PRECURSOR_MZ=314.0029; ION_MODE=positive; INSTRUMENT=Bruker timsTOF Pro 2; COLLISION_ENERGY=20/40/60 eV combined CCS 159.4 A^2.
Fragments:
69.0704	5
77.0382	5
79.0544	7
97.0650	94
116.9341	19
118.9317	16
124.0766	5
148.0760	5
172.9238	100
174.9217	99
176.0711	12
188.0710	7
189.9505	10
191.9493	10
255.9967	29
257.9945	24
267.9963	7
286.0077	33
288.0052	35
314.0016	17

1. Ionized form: [M+H-NH3]+
2. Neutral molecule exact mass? 330.0215
3. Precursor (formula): C12H13BrNO4+
4. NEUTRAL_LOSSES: CO (carbon monoxide) to 286.0077
5. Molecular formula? C12H15BrN2O4
6. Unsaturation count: 6
7. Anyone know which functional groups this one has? amide, furan, aryl bromide
8. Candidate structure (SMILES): NC(=O)C1(CNC(=O)c2ccc(Br)o2)CCOCC1
